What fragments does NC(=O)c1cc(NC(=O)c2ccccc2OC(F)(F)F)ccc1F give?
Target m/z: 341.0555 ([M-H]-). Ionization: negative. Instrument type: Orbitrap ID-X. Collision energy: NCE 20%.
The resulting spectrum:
mid-size peaks (5-30%): 84.9902 153.0464 | big peaks (above 30% of base peak): 341.0550 41.9981 179.0256
